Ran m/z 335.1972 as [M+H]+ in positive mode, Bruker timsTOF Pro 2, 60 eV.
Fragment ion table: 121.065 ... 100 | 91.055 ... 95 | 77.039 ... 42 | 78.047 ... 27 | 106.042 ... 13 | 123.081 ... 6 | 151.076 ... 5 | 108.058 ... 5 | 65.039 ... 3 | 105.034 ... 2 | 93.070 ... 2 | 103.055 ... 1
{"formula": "C18H26N2O4", "fragments": "151.076 C9H11O2+, 123.081 C8H11O+, 121.065 C8H9O+, 108.058 C7H8O+, 106.042 C7H6O+, 91.055 C7H7+, 78.047 C6H6+, 77.039 C6H5+", "diagnostic_ions": "91.055 = benzyl/tropylium; 77.039 = phenyl", "smiles": "C1CN(C(=O)C2CCCO2)CCN1Cc1cc(OC)ccc1OC"}
